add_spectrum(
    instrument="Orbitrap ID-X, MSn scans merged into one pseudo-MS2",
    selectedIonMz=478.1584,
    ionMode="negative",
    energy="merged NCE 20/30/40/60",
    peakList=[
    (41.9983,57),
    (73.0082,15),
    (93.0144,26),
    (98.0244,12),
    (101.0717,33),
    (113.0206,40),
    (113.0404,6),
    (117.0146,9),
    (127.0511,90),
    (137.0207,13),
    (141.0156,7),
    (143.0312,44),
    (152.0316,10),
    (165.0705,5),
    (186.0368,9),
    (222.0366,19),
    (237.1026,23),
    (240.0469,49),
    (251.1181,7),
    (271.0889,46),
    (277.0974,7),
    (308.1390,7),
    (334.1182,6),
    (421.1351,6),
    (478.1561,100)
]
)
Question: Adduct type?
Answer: [M-H]-
Question: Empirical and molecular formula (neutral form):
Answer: C26H23F2N3O4
Question: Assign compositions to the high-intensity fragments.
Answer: 143.0312 C7H5F2O-, 127.0511 C5H7N2O2-, 41.9983 CNO-
Question: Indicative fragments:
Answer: 41.9983 = cyanate
Question: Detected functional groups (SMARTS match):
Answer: amide; lactam; alcohol; benzene ring; aryl fluoride
Question: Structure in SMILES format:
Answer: O=C(NC(C)C(=O)NC1C(=O)N(C)c2ccccc2-c2ccccc21)C(O)c1cc(F)cc(F)c1
